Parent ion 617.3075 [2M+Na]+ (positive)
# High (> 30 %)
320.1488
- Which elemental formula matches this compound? C16H19N5O
- Fragment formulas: 320.1488 C16H19N5NaO+
- Instrument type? Bruker timsTOF Pro 2
- Energy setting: 20 eV
- Collision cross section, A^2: 253.6
